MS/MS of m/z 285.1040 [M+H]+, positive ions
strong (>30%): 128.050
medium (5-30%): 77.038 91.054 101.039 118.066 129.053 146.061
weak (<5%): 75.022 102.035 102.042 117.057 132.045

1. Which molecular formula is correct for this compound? C16H13FN2O2
2. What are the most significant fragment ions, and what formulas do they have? 128.050 C9H6N+; 118.066 C8H8N+; 101.039 C8H5+; 91.054 C7H7+; 77.038 C6H5+
3. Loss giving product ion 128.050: C7H8FNO2
4. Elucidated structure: O=C1CC(C(=O)Nc2ccccc2F)c2ccccc2N1
5. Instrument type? Bruker timsTOF Pro 2
6. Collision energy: 60 eV
7. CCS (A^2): 164.9
